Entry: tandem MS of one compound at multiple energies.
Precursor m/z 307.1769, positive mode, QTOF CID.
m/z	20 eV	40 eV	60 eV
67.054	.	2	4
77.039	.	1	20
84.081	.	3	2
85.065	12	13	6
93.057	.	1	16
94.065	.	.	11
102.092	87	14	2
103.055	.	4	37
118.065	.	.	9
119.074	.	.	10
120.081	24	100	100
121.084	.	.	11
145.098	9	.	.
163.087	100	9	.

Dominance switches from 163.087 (C9H11N2O+) to 120.081 (C8H10N+) across the collision energy range.
- Precursor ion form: [M+H]+
- Can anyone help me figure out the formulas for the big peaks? 163.087 C9H11N2O+, 120.081 C8H10N+, 103.055 C8H7+, 102.092 C5H12NO+, 94.065 C6H8N+, 93.057 C6H7N+, 85.065 C5H9O+, 77.039 C6H5+
- Which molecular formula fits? C15H22N4O3
- SMILES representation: CC(NC(=O)NCC1CCCO1)c1ccc(NC(N)=O)cc1
